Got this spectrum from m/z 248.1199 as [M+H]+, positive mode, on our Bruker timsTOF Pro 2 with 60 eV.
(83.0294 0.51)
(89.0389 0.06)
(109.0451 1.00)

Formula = C13H14FN3O
Fragments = 109.0451 C7H6F+; 89.0389 C7H5+
Diagnostic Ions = 109.0451 = fluorobenzyl
Name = [(5-cyclopropyl-1,2,4-oxadiazol-3-yl)methyl][(4-fluorophenyl)methyl]amine
Smiles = Fc1ccc(CNCc2noc(C3CC3)n2)cc1
